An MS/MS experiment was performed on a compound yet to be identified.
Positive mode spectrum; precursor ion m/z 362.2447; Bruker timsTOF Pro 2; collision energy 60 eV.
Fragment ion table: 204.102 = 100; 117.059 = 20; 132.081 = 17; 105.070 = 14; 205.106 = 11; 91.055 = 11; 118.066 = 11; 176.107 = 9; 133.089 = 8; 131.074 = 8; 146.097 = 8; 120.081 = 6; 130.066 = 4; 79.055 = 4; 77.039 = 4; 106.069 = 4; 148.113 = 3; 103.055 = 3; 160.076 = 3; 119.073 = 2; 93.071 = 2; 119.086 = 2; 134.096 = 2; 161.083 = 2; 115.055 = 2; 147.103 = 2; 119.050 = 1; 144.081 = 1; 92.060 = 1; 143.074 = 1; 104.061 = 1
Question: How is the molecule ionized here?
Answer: [M+H]+
Question: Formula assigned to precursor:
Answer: C20H32N3O3+
Question: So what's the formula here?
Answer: C20H31N3O3
Question: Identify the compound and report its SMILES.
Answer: COCCN1CCC(NC(=O)c2ccc(N3CCOCC3)c(C)c2)CC1
Question: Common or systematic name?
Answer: N-[1-(2-methoxyethyl)piperidin-4-yl]-3-methyl-4-(morpholin-4-yl)benzamide
